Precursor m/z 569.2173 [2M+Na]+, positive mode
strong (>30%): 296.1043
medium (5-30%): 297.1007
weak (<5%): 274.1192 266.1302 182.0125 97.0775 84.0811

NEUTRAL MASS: 273.1147
FORMULA: C11H19N3O3S
GROUPS: sulfonamide, morpholine, imidazole
SMILES: Cc1nc(S(=O)(=O)N2CC(C)OCC2C)cn1C
NAME: 4-[(1,2-dimethyl-1H-imidazol-4-yl)sulfonyl]-2,5-dimethylmorpholine
INSTRUMENT: Bruker timsTOF Pro 2
COLLISION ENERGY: 60 eV
CCS: 232.4
